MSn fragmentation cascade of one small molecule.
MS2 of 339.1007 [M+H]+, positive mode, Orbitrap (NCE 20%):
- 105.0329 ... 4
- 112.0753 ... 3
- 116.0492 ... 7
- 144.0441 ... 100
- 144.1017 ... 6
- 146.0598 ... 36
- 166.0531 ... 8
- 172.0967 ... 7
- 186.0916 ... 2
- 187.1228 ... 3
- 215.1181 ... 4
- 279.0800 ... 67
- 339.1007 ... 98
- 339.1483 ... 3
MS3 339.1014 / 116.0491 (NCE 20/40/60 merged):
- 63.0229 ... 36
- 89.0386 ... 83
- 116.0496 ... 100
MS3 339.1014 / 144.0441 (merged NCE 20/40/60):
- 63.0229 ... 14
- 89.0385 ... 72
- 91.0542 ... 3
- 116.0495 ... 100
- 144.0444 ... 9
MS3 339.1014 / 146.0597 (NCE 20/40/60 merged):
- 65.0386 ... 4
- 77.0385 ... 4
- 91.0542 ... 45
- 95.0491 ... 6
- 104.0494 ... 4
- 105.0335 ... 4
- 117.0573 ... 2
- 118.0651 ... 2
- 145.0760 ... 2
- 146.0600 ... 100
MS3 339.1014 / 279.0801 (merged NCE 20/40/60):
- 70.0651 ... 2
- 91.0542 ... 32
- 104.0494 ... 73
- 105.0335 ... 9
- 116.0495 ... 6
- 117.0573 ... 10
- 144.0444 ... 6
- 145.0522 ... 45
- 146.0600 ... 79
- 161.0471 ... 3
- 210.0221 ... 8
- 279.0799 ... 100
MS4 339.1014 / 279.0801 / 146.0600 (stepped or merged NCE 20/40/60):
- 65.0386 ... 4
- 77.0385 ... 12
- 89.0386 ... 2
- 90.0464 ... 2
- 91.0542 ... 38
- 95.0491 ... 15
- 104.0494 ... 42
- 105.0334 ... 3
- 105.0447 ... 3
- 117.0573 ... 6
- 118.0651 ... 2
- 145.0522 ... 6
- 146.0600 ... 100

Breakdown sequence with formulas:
C15H19N2O5S+, minus C7H13NO5S gives C8H6N+
C15H19N2O5S+, minus C6H13NO4S gives C9H6NO+
C15H19N2O5S+, minus C6H11NO4S gives C9H8NO+
C15H19N2O5S+, minus C2H4O2 gives C13H15N2O3S+, minus C4H7NO2S gives C9H8NO+
FORMULA	C15H18N2O5S
SMILES	COC(=O)C(NS(=O)(=O)c1cnc(-c2ccccc2)o1)C(C)C
